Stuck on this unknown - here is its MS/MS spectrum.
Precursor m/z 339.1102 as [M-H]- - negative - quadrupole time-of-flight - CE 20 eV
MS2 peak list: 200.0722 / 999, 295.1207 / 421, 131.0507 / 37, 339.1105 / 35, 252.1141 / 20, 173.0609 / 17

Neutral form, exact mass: 340.1172. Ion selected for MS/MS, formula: C17H15N4O4-. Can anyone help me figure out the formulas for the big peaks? 295.1207 C16H15N4O2-; 200.0722 C12H10NO2-; 131.0507 C9H7O-. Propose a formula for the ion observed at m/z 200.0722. C12H10NO2-. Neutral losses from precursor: CO2 (carbon dioxide) to 295.1207. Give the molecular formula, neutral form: C17H16N4O4. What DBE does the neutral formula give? 12. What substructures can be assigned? carboxylic acid, amide, benzene ring, furan. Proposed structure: c12nnc(C)n1CC(C(=O)O)N(C(=O)c1coc3c(C)cccc13)C2.
